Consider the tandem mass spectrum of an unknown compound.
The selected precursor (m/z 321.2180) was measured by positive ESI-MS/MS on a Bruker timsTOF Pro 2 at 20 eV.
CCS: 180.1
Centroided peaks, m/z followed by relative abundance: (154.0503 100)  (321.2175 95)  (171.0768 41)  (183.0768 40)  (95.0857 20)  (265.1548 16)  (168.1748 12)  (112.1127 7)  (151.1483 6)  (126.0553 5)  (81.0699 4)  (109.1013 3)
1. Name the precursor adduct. [M+H]+
2. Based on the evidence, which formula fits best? C18H28N2O3
3. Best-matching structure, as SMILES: COc1cc(CCC(=O)N2CC3(CCCCC3)C2C(C)C)on1
4. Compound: 3-(3-methoxy-1,2-oxazol-5-yl)-1-[1-(propan-2-yl)-2-azaspiro[3.5]nonan-2-yl]propan-1-one
